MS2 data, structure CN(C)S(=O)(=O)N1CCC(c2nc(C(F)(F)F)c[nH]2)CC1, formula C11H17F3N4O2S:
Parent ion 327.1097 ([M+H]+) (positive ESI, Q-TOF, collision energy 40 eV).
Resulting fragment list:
{"msms": [[282.0523, 100, "C9H11F3N3O2S+"], [262.0467, 3, "C9H10F2N3O2S+"], [218.0910, 16, "C9H11F3N3+"], [189.0644, 8, "C8H8F3N2+"], [164.0457, 2], [163.0487, 9, "C6H6F3N2+"], [137.0329, 28, "C4H4F3N2+"], [117.0266, 4], [108.0121, 4, "C2H6NO2S+"], [82.0659, 60, "C5H8N+"], [80.0502, 3]]}
